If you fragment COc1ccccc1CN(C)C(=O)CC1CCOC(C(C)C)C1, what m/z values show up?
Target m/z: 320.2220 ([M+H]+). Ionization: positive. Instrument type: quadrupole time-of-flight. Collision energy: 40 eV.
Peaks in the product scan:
over 30%: [91.0546 [C7H7+], 121.0653 [C8H9O+]]
5 to 30%: [93.0703 [C7H9+]]
up to 5%: [77.0385 [C6H5+]]
Ion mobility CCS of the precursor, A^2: 177.8
